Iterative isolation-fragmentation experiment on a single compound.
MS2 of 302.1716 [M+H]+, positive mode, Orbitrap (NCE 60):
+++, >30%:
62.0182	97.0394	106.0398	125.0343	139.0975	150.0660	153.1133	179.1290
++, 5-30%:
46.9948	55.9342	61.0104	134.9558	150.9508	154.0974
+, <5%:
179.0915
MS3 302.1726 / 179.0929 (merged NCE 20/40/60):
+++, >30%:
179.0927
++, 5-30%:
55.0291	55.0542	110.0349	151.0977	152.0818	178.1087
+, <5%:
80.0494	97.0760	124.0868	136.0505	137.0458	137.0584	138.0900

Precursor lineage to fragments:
C14H20N7O+, minus C6H9N3 gives C8H11N4O+
{"formula": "C14H19N7O", "smiles": "CC1CN(C(=O)c2cn(CC3CCC3)nn2)c2ncnn2C1"}
